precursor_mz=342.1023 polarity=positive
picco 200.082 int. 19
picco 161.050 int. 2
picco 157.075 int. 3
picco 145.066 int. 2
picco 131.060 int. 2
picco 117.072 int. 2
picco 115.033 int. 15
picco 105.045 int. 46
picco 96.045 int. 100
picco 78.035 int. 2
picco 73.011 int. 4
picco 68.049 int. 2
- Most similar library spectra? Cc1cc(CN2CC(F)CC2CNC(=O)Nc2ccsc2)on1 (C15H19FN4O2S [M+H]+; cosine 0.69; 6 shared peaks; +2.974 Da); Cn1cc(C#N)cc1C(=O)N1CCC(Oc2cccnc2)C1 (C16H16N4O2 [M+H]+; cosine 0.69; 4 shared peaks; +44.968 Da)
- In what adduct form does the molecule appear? [M+H]+
- Mass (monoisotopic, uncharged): 341.0946
- Formulas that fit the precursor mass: C16H15N5O2S (+1.1 ppm), C8H11F4N9O2 (-6.3 ppm), C9H17F5N3O3P (+6.6 ppm), C20H17ClFNO (-9.5 ppm); 79 CHNOPSFCl formulas within 10 ppm
- Identify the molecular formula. C16H15N5O2S
- Chemical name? N-(5-methyl-1,3-thiazol-2-yl)-2-[4-methyl-6-oxo-2-(pyridin-2-yl)-1,6-dihydropyrimidin-5-yl]acetamide
- What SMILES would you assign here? Cc1cnc(NC(=O)Cc2c(C)nc(-c3ccccn3)[nH]c2=O)s1
- Instrument: Bruker timsTOF Pro 2
- Collision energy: 60 eV
- CCS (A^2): 179.7
